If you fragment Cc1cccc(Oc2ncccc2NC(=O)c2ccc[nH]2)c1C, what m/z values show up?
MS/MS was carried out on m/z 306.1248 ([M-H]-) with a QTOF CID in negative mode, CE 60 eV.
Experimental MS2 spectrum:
> 30 %	121.066 [C8H9O-] 108.033 [C5H4N2O-]
5–30 %	184.051 [C10H6N3O-] 183.044 130.066 119.049 [C8H7O-] 106.067 106.043
